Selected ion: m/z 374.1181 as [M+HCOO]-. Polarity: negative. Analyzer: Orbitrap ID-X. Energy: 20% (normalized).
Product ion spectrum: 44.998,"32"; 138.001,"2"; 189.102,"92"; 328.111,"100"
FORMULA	C17H19N3O2S
FRAGMENTS	328.111 C17H18N3O2S-
SMILES	c1(CNC(=O)Nc2ccc3c(c2)CN(C(C)=O)CC3)cccs1
